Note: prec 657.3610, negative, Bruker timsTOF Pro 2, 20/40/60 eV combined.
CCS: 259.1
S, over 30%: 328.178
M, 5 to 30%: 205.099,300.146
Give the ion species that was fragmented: [2M-H]-
Chemical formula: C17H23N5O2
Assign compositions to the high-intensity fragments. 328.178 C17H22N5O2-, 300.146 C15H18N5O2-, 205.099 C11H13N2O2-
Chemical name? 3-{4-[(4-ethyl-5-methyl-4H-1,2,4-triazol-3-yl)methyl]piperazine-1-carbonyl}phenol
Can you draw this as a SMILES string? CCn1c(C)nnc1CN1CCN(C(=O)c2cccc(O)c2)CC1
